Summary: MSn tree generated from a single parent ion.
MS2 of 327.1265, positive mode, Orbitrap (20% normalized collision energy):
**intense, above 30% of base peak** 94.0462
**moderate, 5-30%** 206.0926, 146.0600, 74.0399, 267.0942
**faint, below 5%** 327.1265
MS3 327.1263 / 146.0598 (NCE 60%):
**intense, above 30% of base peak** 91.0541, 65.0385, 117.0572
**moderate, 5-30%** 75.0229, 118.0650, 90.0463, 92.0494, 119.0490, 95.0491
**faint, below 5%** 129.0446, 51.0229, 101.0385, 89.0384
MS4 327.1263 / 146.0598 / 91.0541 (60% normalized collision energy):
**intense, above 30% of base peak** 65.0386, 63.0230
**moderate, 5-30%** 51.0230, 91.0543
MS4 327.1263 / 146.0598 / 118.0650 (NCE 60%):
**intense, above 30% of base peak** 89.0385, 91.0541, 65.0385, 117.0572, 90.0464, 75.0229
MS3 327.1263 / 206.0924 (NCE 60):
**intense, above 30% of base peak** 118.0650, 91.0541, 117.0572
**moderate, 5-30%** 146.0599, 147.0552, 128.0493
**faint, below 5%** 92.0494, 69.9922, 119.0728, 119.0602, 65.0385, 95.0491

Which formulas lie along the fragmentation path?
C14H17F2N4O3+, minus C5H9F2N3O2 gives C9H8NO+, minus C2HNO gives C7H7+
C14H17F2N4O3+, minus C5H9F2N3O2 gives C9H8NO+, minus CO gives C8H8N+
C14H17F2N4O3+, minus C4H5F2NO gives C10H12N3O2+
adduct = [M+H]+
formula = C14H16F2N4O3
smiles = NC(CC(F)F)C(=O)Nc1ccc(C2CC(=O)NC(=O)N2)cc1
